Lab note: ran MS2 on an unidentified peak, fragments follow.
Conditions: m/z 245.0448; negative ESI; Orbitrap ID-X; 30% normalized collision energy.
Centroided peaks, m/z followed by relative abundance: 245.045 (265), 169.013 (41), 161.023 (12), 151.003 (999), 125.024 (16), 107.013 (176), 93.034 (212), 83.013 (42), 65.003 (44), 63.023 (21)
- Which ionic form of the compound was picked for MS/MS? [M-H]-
- What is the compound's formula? C13H10O5
- Proper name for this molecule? iriflophenone
- Report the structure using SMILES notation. O=C(c1ccc(O)cc1)c1c(O)cc(O)cc1O
- Known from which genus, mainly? Iris
